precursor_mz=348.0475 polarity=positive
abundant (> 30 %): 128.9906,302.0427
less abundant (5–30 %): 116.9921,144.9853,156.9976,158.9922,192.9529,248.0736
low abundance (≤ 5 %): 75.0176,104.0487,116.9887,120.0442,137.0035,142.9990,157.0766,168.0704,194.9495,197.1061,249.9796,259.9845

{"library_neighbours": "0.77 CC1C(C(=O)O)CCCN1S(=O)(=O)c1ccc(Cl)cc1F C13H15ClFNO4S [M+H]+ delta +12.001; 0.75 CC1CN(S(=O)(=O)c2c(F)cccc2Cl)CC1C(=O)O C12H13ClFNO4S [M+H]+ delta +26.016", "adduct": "[M+H]+", "neutral_mass": "347.0394", "candidate_formulas": "C14H15ClFNO4S (+2.3 ppm), C7H15ClF4N3O4P (-6.5 ppm), C10H19FNO5PS2 (-6.9 ppm); 109 CHNOPSFCl formulas within 10 ppm", "formula": "C14H15ClFNO4S", "precursor_ion": "C14H16ClFNO4S+", "rdbe": "7", "groups": "carboxylic acid, sulfonamide, benzene ring, pyrrolidine, aryl fluoride, aryl chloride", "smiles": "O=C(O)C1C2CCCC2CN1S(=O)(=O)c1ccc(F)cc1Cl", "instrument": "Bruker timsTOF Pro 2", "collision_energy": "20/40/60 eV combined", "ccs": "177.2"}
